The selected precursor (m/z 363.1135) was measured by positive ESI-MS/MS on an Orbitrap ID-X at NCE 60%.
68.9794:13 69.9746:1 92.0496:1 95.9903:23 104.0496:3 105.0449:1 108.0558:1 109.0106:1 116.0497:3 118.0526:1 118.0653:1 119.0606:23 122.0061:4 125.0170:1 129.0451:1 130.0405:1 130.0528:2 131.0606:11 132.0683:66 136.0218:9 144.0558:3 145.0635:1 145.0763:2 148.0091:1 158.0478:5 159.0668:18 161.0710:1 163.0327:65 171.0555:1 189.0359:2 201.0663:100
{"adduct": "[M+H]+", "formula": "C17H14N8S", "precursor_ion": "C17H15N8S+", "rdbe": "15"}
